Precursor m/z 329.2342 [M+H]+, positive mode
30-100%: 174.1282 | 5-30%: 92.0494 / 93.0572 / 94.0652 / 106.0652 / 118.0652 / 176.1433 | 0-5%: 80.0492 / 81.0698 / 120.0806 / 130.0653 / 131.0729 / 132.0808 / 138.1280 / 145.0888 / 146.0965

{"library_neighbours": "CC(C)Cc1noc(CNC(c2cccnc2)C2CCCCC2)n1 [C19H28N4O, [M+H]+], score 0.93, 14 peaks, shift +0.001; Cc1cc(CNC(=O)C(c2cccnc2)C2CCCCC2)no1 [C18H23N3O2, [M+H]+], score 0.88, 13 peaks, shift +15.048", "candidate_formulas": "C11H30ClFN8 (+1.0 ppm), C19H28N4O (+1.9 ppm), C14H28F4N4 (+5.8 ppm); 13 CHNOPSFCl formulas within 10 ppm", "formula": "C19H28N4O", "fragments": "174.1282 C12H16N+, 106.0652 C7H8N+, 94.0652 C6H8N+, 93.0572 C6H7N+, 92.0494 C6H6N+", "smiles": "CCCc1noc(C(C)NC(c2cccnc2)C2CCCCC2)n1", "instrument": "Bruker timsTOF Pro 2", "collision_energy": "40 eV", "ccs": "186.7"}
